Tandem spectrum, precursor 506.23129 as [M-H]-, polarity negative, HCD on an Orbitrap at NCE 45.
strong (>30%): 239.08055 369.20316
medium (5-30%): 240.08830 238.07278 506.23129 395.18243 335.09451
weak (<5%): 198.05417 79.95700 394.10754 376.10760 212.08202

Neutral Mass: 507.2394
Formula: C26H30FN7O3
Precursor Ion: C26H29FN7O3-
Fragments: 395.18243 C20H23N6O3-, 369.20316 C19H25N6O2-, 240.08830 C12H10N5O-, 238.07278 C12H8N5O-
Smiles: CCN(CCO)CCCOc1ccc2c(Nc3cc(CC(=O)Nc4cccc(F)c4)[nH]n3)ncnc2c1
Name: barasertib-HQPA
